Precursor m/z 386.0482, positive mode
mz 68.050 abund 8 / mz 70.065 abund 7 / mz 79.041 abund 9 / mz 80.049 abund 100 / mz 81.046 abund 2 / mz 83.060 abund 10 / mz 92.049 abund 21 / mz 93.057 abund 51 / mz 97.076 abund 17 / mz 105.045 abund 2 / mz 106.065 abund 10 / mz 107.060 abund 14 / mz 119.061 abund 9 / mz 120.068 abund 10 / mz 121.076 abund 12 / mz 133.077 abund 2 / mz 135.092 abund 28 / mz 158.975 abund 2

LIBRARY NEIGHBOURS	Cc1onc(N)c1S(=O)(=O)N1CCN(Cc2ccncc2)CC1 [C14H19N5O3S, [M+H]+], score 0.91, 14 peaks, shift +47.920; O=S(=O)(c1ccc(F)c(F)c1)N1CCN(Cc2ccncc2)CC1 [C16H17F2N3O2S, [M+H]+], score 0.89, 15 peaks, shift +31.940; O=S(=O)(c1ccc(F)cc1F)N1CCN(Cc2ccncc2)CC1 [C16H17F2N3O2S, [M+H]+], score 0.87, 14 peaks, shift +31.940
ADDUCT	[M+H]+
FORMULA	C16H17Cl2N3O2S
GROUPS	tertiary amine, sulfonamide, benzene ring, pyridine, piperazine, aryl chloride
SMILES	O=S(=O)(c1c(Cl)cccc1Cl)N1CCN(Cc2ccncc2)CC1
NAME	1-(2,6-dichlorobenzenesulfonyl)-4-[(pyridin-4-yl)methyl]piperazine
INSTRUMENT	Bruker timsTOF Pro 2
COLLISION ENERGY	60 eV
CCS	186.6
